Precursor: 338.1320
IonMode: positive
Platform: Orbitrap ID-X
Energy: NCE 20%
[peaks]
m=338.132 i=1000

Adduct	[M+H]+
Formula	C19H19N3OS
